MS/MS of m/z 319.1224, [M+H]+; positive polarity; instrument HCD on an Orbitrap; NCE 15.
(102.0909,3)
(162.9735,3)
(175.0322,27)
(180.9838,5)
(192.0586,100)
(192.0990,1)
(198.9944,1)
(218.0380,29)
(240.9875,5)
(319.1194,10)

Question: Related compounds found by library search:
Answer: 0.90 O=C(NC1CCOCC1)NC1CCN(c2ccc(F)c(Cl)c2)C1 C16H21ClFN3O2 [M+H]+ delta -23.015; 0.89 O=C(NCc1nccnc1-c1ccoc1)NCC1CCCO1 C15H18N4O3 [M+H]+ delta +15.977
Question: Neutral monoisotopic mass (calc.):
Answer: 318.1150
Question: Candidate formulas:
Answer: C15H18N4O2S (+0.2 ppm), C10H22O11 (-3.4 ppm), C13H23N2O3PS (-5.0 ppm); 29 CHNOPSFCl formulas within 5 ppm
Question: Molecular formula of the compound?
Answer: C15H18N4O2S
Question: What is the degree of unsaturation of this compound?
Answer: 9
Question: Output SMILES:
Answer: O=C(NCc1nccnc1-c1cccs1)NC1CCOCC1
